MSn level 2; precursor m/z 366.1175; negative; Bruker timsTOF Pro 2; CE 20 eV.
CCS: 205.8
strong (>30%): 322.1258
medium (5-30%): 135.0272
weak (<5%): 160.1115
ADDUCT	[M-H]-
FORMULA	C21H21NO3S
FRAGMENTS	322.1258 C20H20NOS-; 135.0272 C8H7S-
NEUTRAL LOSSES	CO2 (carbon dioxide) to 322.1258
SMILES	OC(=O)C1(c2ccccc2)CCN(C(=O)C2CSc3ccccc32)CC1
NAME	1-(2,3-dihydro-1-benzothiophene-3-carbonyl)-4-phenylpiperidine-4-carboxylic acid
